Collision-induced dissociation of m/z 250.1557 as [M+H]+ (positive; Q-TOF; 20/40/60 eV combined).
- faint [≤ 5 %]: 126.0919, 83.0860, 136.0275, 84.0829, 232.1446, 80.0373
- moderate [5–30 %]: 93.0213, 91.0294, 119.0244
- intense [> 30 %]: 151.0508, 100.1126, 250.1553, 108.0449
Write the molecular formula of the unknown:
C13H19N3O2
Exercise: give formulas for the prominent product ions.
151.0508 C7H7N2O2+, 108.0449 C6H6NO+, 100.1126 C6H14N+, 93.0213 C5H3NO+, 91.0294 C5H3N2+
Exam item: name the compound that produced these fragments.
N-(6-methoxypyridin-2-yl)-4-methylpiperidine-1-carboxamide
In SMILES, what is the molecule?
COc1cccc(NC(=O)N2CCC(C)CC2)n1
